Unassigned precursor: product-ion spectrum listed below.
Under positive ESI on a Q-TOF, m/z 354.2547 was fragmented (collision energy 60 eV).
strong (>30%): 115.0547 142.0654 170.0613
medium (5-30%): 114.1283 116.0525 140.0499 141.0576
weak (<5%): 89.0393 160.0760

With [M+H]+ as the ion type, we get M = 354.2547 - 1.0073 = 353.2474.
There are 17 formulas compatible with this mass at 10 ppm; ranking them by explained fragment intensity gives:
C22H31N3O +2.0 ppm, 92%
C15H28FN9 +6.4 ppm, 49%
C12H32FN9S -3.2 ppm, 37%
The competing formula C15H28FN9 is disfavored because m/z 170.0613, explained by C22H31N3O as C11H8NO+, is not a subformula ion of it.
With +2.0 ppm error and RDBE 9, C22H31N3O fits the fragments better than the alternatives.
Sub-formulas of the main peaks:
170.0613 C11H8NO+, loss of C11H24N2
142.0654 C10H8N+, loss of C12H24N2O
141.0576 C10H7N+, loss of C12H25N2O
140.0499 C10H6N+, loss of C12H26N2O
115.0547 C9H7+, loss of C13H25N3O
114.1283 C7H16N+, loss of C15H16N2O
Everything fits CCC1CCCN(C(C)(C)CNC(=O)c2ccc(C3(C#N)CC3)cc2)C1, a C22H31N3O molecule.
